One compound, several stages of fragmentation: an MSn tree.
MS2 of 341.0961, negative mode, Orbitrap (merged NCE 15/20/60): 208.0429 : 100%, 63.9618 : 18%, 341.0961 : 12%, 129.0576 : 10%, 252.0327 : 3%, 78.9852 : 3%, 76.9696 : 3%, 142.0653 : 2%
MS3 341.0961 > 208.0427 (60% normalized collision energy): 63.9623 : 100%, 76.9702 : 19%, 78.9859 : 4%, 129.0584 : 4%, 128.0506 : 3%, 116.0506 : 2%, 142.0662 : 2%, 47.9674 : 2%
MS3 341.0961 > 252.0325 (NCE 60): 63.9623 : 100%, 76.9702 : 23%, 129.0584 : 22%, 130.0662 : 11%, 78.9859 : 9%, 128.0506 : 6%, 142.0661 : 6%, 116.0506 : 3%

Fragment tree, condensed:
C18H17N2O3S- -(C8H7NO)-> C10H10NO2S-
The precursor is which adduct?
[M-H]-
What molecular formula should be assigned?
C18H18N2O3S
Which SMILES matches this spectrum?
c1ccc2c(S(=O)(=O)CC(=O)Nc3ccc(C)cc3)cn(C)c2c1
